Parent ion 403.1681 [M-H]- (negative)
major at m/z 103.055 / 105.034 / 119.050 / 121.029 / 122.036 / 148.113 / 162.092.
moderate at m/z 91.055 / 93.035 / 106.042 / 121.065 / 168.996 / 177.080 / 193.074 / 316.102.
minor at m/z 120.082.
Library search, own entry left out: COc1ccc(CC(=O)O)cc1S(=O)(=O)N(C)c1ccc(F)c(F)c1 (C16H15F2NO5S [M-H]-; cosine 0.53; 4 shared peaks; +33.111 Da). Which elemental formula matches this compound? C21H28N2O4S. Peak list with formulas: 177.080 C10H11NO2-; 168.996 C7H5O3S-; 162.092 C10H12NO-; 148.113 C10H14N-; 121.065 C8H9O-; 119.050 C8H7O-; 105.034 C7H5O-; 103.055 C8H7-. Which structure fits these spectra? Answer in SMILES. CCc1cccc(CC)c1NS(=O)(=O)c1cc(CCNC(C)=O)ccc1OC. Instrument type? Bruker timsTOF Pro 2. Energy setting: 60 eV. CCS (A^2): 190.9.
